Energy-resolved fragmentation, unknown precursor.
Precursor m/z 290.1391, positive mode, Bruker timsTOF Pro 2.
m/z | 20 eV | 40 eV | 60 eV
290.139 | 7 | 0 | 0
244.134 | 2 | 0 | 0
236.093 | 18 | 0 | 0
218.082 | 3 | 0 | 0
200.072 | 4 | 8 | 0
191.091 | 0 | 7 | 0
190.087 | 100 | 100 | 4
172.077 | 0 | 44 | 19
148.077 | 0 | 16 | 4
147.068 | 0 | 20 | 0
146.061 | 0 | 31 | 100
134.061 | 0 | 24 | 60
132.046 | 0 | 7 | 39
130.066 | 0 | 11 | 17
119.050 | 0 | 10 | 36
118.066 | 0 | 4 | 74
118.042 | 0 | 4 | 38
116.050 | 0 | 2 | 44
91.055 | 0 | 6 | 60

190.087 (C11H12NO2+) rules the low-energy spectrum, and 146.061 (C9H8NO+) rules the high-energy one.
{"adduct": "[M+H]+", "formula": "C16H19NO4", "smiles": "CC(O)(CN1Cc2ccccc2C1=O)C(=O)OCC1CC1"}
